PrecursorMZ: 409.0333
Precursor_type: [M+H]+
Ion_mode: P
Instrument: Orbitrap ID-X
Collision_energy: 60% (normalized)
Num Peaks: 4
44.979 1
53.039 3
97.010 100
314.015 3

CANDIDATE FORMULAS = C17H11ClF2N4O2S (+0.2 ppm), C17H5FN6O6 (+1.4 ppm), C13H12F3N4O4PS (-2.1 ppm); 145 CHNOPSFCl formulas within 5 ppm
FORMULA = C17H11ClF2N4O2S
CLASS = Organoheterocyclic compounds > Pyrazolopyrimidines > Pyrazolo1,5-apyrimidines
NAME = Anguizole
SMILES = c1(-c2cc(C(F)(F)Cl)n3nc(C(=O)NCc4cccs4)cc3n2)ccco1
